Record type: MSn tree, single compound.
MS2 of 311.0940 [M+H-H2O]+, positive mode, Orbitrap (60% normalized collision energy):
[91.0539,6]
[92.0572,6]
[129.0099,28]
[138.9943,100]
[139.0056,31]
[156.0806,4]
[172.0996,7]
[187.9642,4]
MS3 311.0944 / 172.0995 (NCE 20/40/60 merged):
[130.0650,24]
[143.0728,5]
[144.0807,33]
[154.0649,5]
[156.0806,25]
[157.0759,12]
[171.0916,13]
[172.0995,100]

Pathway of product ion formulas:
C18H16ClN2O+, minus C7H4ClO gives C11H12N2+
Suggest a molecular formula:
C18H17ClN2O2
Enter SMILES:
Cn1cc(C(O)CNC(=O)c2cccc(Cl)c2)c2ccccc21
